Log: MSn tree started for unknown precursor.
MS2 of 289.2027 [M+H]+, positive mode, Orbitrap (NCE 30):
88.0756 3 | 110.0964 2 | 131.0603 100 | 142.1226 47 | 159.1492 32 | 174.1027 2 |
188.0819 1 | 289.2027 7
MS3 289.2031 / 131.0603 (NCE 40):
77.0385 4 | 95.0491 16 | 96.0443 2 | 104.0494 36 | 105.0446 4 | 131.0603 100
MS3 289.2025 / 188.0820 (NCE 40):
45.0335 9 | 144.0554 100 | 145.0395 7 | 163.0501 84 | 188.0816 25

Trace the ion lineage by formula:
C16H25N4O+, minus C8H18N2O gives C8H7N2+
Question: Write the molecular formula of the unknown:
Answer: C16H24N4O
Question: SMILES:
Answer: COCCN1CCC(NCc2ccc3nc[nH]c3c2)CC1
